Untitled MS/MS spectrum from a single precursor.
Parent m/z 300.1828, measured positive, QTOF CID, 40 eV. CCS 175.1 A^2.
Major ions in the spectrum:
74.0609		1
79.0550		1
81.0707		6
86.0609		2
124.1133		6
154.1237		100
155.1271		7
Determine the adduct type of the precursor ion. [M+H]+. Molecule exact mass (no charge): 299.1746. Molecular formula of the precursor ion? C16H22N5O+. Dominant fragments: 154.1237 C9H16NO+; 124.1133 C8H14N+; 81.0707 C6H9+. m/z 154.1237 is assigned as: C9H16NO+. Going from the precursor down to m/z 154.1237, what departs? C7H6N4. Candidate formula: C16H21N5O. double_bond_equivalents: 9. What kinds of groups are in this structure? tertiary amine; benzene ring; morpholine. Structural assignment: c1ccc(-n2nnnc2CN2CCOC3(CCCC3)C2)cc1.
